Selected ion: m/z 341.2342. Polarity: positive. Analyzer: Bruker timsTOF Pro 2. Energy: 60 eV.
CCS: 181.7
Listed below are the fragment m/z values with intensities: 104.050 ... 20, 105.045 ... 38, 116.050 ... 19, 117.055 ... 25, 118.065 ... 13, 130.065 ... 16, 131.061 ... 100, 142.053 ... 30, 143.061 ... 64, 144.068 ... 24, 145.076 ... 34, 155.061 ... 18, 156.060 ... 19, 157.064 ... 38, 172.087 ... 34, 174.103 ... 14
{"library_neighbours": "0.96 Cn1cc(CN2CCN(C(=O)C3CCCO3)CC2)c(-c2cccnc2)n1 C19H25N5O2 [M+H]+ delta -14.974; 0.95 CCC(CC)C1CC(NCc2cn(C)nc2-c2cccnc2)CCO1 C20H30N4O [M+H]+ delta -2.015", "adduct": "[M+H]+", "candidate_formulas": "C20H28N4O (+1.8 ppm), C20H36S2 (+3.2 ppm), C19H32O5 (+5.7 ppm), C15H34FN2O3P (-6.4 ppm), C13H33N4O4P (+8.8 ppm); 21 CHNOPSFCl formulas within 10 ppm", "formula": "C20H28N4O", "groups": "secondary amine, pyridine, pyrazole", "smiles": "CCOC1CC(NCc2cn(C)nc2-c2cccnc2)C12CCCC2"}
